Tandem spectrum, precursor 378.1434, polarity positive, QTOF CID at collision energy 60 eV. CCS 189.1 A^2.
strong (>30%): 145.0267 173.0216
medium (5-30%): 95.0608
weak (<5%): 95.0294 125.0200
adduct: [M+H]+
precursor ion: C19H19F3N3O2+
fragments: 173.0216 C8H4F3O+; 145.0267 C7H4F3+; 95.0608 C5H7N2+
formula: C19H18F3N3O2
rdbe: 11
groups: amide, benzene ring, pyridine, piperidine, trifluoromethyl
name: N-(pyridin-3-yl)-1-[4-(trifluoromethyl)benzoyl]piperidine-4-carboxamide
smiles: O=C(Nc1cccnc1)C1CCN(C(=O)c2ccc(C(F)(F)F)cc2)CC1
